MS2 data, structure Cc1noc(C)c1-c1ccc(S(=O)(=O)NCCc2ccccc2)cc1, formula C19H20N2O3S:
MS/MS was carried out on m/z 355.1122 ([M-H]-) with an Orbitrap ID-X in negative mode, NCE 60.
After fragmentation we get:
63.9619 / 100
64.9696 / 151
91.0546 / 380
118.0655 / 752
119.0496 / 96
130.0654 / 520
144.0684 / 110
145.0525 / 110
146.0239 / 220
147.0444 / 140
157.0524 / 510
160.0396 / 131
171.0681 / 711
172.0760 / 999
173.0472 / 314
174.0551 / 294
195.0111 / 527
210.0219 / 252
236.0374 / 441
249.0327 / 111
